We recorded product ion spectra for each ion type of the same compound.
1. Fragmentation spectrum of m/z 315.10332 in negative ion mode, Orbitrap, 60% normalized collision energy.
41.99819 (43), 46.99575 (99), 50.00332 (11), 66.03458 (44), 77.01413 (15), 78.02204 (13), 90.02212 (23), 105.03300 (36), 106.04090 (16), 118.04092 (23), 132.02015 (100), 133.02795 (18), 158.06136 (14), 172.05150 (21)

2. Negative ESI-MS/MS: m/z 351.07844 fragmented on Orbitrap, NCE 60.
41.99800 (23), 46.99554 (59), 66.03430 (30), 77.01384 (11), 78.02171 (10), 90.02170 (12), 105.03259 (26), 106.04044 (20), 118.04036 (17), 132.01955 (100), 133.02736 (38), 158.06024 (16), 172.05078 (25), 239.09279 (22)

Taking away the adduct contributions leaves 316.1106 from 315.10332 as [M-H]-, 316.1090 from 351.07844 as [M+Cl]-.
1. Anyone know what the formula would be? C14H16N6OS
2. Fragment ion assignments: from the [M-H]- precursor, 66.03458 C4H4N-; 46.99575 CH3S-; 41.99819 CNO-
3. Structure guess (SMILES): c12cc(NC(=O)C(CCSC)n3cccc3)ccn1nnn2
